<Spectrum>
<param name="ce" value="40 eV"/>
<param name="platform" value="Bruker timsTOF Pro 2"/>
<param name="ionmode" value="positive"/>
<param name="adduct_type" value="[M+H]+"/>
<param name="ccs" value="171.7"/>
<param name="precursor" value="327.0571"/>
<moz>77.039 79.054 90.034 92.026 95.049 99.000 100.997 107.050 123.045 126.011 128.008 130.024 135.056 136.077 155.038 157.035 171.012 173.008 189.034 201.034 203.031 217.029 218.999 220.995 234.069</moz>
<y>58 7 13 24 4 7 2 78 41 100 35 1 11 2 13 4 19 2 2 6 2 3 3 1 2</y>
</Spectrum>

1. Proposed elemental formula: C14H15ClN2O3S
2. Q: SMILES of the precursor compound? COc1ccc(S(=O)(=O)N(C)Cc2ccc(Cl)cn2)cc1
